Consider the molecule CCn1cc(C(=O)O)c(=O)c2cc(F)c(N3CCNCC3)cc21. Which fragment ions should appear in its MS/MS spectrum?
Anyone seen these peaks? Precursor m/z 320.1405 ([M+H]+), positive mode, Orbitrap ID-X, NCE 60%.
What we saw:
233.1080 (49), 231.0559 (27), 219.0925 (24), 218.0847 (16), 205.0767 (100), 204.0689 (25), 203.0611 (63), 191.0610 (21), 185.0704 (22), 176.0741 (28), 44.0493 (18)
